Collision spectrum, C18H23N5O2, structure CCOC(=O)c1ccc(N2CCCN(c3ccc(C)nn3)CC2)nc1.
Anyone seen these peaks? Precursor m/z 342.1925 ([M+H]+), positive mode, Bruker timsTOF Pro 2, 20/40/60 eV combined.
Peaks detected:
major: m/z 122.072 [C6H8N3+],150.103 [C8H12N3+],296.151 [C16H18N5O+],342.193 [C18H24N5O2+]
moderate: m/z 151.051 [C7H7N2O2+],176.119 [C10H14N3+],179.082 [C9H11N2O2+],207.114 [C11H15N2O2+]
